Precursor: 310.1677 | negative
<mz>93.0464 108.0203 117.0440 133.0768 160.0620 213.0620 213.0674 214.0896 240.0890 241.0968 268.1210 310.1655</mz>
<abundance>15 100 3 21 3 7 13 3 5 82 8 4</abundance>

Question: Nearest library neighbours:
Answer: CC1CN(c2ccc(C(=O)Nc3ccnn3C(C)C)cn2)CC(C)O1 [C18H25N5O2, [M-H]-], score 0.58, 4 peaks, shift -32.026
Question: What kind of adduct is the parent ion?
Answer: [M-H]-
Question: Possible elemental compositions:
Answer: C17H21N5O (+1.2 ppm), C13H26FNO6 (+1.8 ppm), C16H26ClN3O (-4.7 ppm), C12H27FN3O3P (-7.8 ppm); 20 CHNOPSFCl formulas within 10 ppm
Question: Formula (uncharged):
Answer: C17H21N5O
Question: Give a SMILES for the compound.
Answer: CC(C1CC1)n1cc(NC(=O)c2ccc(NC3CC3)nc2)cn1
Question: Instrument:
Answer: Bruker timsTOF Pro 2
Question: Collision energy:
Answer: 40 eV
Question: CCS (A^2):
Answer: 190.2
